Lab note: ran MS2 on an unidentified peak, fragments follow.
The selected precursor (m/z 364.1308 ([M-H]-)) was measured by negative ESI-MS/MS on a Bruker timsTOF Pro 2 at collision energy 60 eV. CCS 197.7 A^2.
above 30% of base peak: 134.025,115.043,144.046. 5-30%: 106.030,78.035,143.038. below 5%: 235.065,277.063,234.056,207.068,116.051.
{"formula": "C20H19N3O4", "groups": "amide, benzene ring, pyridine", "smiles": "CN(C)C(=O)COc1ccc(NC(=O)c2cc3ccccc3c(=O)[nH]2)cc1"}
